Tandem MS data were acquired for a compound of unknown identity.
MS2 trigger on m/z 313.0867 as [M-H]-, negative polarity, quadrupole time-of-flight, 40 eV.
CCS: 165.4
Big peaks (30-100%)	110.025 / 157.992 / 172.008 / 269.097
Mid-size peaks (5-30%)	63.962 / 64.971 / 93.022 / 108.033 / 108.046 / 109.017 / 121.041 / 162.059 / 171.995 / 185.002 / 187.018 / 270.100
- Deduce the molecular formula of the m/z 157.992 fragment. C5H4NO3S-
- Neutral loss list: CO2 (carbon dioxide) to 269.097
- Which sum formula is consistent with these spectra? C13H18N2O5S
- What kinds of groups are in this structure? carboxylic acid, methoxy, sulfonamide, pyridine, piperidine
- Give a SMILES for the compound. COc1cncc(S(=O)(=O)N2CCCCC2CC(=O)O)c1
- Give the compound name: 2-{1-[(5-methoxypyridin-3-yl)sulfonyl]piperidin-2-yl}acetic acid
